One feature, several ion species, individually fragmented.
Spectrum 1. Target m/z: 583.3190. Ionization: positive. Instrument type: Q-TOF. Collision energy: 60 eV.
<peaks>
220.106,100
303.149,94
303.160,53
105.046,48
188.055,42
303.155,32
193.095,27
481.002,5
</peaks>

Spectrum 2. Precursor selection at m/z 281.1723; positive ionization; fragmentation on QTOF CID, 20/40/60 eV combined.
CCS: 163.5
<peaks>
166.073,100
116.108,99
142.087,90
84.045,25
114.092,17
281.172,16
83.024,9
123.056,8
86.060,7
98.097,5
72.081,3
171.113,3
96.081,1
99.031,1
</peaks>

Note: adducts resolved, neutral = 280.1649 from 583.3190 as [2M+Na]+, 280.1650 from 281.1723 as [M+H]+.
Question: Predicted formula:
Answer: C12H20N6O2
Question: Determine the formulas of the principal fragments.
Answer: from the [M+H]+ precursor, 166.073 C6H8N5O+, 142.087 C7H12NO2+, 116.108 C6H14NO+, 114.092 C6H12NO+, 84.045 C4H6NO+
Question: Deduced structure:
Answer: CC1CN(C(=O)NCc2nnnn2C2CC2)CCCO1
